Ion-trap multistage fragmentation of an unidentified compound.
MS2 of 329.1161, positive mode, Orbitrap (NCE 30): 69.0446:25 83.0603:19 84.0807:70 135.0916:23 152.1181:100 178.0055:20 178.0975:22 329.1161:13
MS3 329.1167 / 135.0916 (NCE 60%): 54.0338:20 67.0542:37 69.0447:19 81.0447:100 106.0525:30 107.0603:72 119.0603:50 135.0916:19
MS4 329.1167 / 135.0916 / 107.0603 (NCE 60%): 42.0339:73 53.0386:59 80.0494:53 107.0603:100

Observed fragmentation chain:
C17H18ClN4O+, minus C9H7ClN2O gives C8H11N2+, minus C2H4 gives C6H7N2+
1. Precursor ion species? [M+H]+
2. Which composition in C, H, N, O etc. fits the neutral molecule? C17H17ClN4O
3. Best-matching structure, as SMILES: O=C(c1cc2cc(Cl)ccc2[nH]1)N1CCCCC1c1ncc[nH]1
4. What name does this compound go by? 5-chloro-2-[2-(1H-imidazol-2-yl)piperidine-1-carbonyl]-1H-indole
